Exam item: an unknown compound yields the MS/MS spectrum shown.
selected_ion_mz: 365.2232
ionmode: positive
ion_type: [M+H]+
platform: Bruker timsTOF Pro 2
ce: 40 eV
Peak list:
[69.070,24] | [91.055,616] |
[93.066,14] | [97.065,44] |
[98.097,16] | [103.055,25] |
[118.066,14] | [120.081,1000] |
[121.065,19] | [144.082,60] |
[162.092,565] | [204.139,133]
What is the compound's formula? C23H28N2O2
Assigned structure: CC(=O)Nc1cccc(C(C)N(Cc2ccccc2)C(=O)C2CCCC2)c1
